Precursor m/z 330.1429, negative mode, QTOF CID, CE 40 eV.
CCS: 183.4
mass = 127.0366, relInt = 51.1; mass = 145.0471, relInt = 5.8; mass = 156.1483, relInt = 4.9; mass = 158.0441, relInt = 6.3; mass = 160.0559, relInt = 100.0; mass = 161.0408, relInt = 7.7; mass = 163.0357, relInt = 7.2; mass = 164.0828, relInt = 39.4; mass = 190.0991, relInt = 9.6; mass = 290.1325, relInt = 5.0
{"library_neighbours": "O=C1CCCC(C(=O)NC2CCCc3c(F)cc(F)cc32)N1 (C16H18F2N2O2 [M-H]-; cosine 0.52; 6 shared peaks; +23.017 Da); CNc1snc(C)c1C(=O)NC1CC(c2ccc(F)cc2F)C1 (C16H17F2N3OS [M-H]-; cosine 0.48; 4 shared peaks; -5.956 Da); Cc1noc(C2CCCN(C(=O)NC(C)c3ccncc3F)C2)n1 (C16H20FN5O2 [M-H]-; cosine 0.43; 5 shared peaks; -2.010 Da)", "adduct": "[M-H]-", "formula": "C18H19F2N3O", "fragments": "164.0828 C8H10N3O-; 160.0559 C10H7FN-; 127.0366 C7H5F2-", "smiles": "Cn1cc(C(=O)NC2CCCc3c(F)cc(F)cc32)c(C2CC2)n1"}
